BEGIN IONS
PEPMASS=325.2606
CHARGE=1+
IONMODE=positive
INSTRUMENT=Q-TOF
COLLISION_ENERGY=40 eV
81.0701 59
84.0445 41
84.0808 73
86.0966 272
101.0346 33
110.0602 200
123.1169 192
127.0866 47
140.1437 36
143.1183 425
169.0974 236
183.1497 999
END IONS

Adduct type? [M+H]+
Empirical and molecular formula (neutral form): C17H32N4O2
Compound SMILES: CC1(C)CC(NC(=O)NCC(=O)N2CCCCC2)CC(C)(C)N1
